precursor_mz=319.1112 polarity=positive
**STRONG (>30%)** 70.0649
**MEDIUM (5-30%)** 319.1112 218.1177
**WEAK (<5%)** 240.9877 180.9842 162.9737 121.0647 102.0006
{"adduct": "[M+H]+", "neutral_mass": "318.1038", "formula": "C16H18N2O3S", "precursor_ion": "C16H19N2O3S+", "fragments": "218.1177 C13H16NO2+; 121.0647 C8H9O+; 70.0649 C4H8N+", "diagnostic_ions": "70.0649 = pyrrolinium (proline/pyrrolidine immonium)", "groups": "amide, methoxy, benzene ring, pyrrolidine, thiazole", "smiles": "COc1ccccc1CC(=O)N1CCC(Oc2nccs2)C1", "instrument": "Orbitrap ID-X", "collision_energy": "NCE 15"}
